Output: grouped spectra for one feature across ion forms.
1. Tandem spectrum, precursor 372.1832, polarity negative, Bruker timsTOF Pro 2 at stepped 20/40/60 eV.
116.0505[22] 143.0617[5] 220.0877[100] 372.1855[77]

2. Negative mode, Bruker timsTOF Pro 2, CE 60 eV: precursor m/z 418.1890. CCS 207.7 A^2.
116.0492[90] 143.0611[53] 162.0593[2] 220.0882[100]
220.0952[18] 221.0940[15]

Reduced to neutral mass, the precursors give 373.1905 from 372.1832 as [M-H]-, 373.1908 from 418.1890 as [M+HCOO]-.
1. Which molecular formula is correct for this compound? C22H23N5O
2. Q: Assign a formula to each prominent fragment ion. from the [M-H]- precursor, 220.0877 C14H10N3-; 143.0617 C9H7N2-
3. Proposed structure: O=C(NC1CN2CCC1CC2)c1cn(-c2ccccc2)nc1-c1cccnc1
